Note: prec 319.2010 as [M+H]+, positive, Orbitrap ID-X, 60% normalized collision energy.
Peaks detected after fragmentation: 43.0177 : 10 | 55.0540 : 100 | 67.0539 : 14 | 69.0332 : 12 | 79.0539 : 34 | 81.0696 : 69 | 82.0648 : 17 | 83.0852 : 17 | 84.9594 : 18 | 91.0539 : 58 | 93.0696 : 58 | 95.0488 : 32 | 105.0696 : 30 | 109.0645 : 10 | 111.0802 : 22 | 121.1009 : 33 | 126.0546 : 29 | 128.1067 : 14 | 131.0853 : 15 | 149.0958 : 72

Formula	C18H26N2O3
Smiles	Cc1cc(CCNC(=O)N2CCC3(CCOC3)C2)cc(C)c1O
